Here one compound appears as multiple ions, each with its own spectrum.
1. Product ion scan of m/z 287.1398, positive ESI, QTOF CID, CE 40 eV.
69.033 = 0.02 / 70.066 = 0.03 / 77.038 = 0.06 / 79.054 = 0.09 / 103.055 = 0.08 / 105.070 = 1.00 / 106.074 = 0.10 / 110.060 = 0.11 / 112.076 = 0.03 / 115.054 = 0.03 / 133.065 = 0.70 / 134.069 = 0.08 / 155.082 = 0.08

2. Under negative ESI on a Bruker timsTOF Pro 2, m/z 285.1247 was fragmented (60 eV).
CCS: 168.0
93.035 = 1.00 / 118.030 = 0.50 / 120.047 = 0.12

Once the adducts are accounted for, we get 286.1325 from 287.1398 as [M+H]+, 286.1320 from 285.1247 as [M-H]-.
Which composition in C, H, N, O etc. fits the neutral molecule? C16H18N2O3
Which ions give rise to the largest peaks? from the [M-H]- precursor, 120.047 C7H6NO-, 118.030 C7H4NO-, 93.035 C6H5O-
Give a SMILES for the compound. Cc1noc(C)c1CC(=O)NC1CCOc2ccccc21
State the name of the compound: N-(3,4-dihydro-2H-1-benzopyran-4-yl)-2-(3,5-dimethyl-1,2-oxazol-4-yl)acetamide
